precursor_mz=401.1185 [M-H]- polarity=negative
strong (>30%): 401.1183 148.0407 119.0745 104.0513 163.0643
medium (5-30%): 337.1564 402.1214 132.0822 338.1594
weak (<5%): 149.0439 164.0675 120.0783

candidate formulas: C20H22N2O5S (+2.1 ppm), C11H27N6O4PS2 (-3.7 ppm), C14H23N6O4PS (+4.6 ppm), C22H23ClO5 (+5.9 ppm); 176 CHNOPSFCl formulas within 10 ppm
formula: C20H22N2O5S
rdbe: 11
smiles: CCNS(=O)(=O)c1ccc(C(=O)OCC(=O)N2CCCc3ccccc32)cc1
name: 2-oxo-2-(1,2,3,4-tetrahydroquinolin-1-yl)ethyl 4-(ethylsulfamoyl)benzoate
instrument: Bruker timsTOF Pro 2
collision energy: stepped 20/40/60 eV
ccs: 192.1
